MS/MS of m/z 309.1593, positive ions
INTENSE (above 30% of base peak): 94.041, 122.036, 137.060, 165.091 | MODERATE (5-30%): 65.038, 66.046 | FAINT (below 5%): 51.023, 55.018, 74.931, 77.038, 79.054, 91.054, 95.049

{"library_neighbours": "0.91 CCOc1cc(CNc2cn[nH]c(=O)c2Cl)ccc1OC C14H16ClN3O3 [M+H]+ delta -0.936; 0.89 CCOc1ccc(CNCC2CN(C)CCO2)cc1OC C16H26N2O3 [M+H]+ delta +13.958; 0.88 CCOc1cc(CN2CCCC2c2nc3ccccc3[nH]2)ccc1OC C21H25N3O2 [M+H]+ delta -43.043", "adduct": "[M+H]+", "neutral_mass": "308.1525", "formula": "C19H20N2O2", "fragments": "165.091 C10H13O2+, 137.060 C8H9O2+, 94.041 C6H6O+", "rdbe": "11", "name": "N-[(4-ethoxy-3-methoxyphenyl)methyl]quinolin-8-amine", "smiles": "CCOc1ccc(CNc2cccc3cccnc23)cc1OC", "instrument": "Orbitrap ID-X, MSn scans merged into one pseudo-MS2", "collision_energy": "NCE 15/20/40/60 merged"}
